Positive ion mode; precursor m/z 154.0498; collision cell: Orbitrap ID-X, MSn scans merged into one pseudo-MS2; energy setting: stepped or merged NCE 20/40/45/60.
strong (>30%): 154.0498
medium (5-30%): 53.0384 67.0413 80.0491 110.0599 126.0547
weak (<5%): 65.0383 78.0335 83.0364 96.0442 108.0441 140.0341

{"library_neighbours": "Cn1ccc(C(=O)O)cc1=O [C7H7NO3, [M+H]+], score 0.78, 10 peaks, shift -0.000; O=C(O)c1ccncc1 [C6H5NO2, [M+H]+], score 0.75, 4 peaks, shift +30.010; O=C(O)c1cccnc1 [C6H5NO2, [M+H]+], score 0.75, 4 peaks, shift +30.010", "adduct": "[M+H]+", "neutral_mass": "153.0426", "formula": "C7H7NO3", "precursor_ion": "C7H8NO3+", "fragments": "140.0341 C6H6NO3+; 126.0547 C6H8NO2+; 110.0599 C6H8NO+; 108.0441 C6H6NO+; 96.0442 C5H6NO+; 80.0491 C5H6N+; 78.0335 C5H4N+; 67.0413 C4H5N+", "neutral_losses": "CO (carbon monoxide) to 126.0547; CO2 (carbon dioxide) to 110.0599; CH2O2 (formic acid (or H2O + CO)) to 108.0441", "class": "Organoheterocyclic compounds > Pyridines and derivatives > Pyridinecarboxylic acids and derivatives", "smiles": "c1cc(=O)n(C)cc1C(=O)O", "name": "1-methyl-6-oxo-1,6-dihydropyridine-3-carboxylic acid"}
